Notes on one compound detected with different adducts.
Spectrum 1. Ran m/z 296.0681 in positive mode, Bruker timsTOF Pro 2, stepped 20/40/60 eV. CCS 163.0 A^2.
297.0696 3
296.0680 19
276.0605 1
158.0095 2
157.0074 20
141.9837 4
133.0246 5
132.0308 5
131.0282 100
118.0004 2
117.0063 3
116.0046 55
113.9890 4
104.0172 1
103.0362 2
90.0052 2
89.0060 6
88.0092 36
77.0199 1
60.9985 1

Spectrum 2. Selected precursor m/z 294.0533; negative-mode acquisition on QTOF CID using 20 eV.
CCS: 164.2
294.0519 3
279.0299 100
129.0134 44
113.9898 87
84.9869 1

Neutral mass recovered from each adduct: 295.0608 from 296.0681 as [M+H]+; 295.0606 from 294.0533 as [M-H]-.
Q: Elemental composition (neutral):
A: C10H12F3N3O2S
Q: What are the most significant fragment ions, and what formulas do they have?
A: from the [M+H]+ precursor, 157.0074 C5H5N2O2S+; 141.9837 C4H2N2O2S+; 88.0092 C2H4N2S+
Q: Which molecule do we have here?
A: rac-1-(5-methoxy-1,3-thiazol-2-yl)-3-{[(1R,2R)-2-(trifluoromethyl)cyclopropyl]methyl}urea
Q: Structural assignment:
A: COc1cnc(NC(=O)NCC2CC2C(F)(F)F)s1
